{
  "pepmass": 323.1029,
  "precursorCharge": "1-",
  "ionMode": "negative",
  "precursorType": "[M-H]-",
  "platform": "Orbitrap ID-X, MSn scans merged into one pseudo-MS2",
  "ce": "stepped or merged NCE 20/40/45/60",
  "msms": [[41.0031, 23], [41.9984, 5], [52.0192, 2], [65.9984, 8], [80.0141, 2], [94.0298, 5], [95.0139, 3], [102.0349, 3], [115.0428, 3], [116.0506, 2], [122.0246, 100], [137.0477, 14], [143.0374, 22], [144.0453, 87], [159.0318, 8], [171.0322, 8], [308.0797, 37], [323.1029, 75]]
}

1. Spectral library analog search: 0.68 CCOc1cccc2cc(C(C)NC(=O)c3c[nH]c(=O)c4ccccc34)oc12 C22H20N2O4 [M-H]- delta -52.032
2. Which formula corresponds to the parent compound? C18H16N2O4
3. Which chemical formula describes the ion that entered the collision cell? C18H15N2O4-
4. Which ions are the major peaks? 308.0797 C17H12N2O4-; 144.0453 C9H6NO-; 143.0374 C9H5NO-
5. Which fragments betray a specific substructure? 41.9984 = cyanate
6. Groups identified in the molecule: amide; methoxy; benzene ring; pyridine
7. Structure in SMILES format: COc1ccc(NC(=O)c2c[nH]c3ccccc3c2=O)c(OC)c1
8. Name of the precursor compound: N-(2,4-dimethoxyphenyl)-4-hydroxyquinoline-3-carboxamide
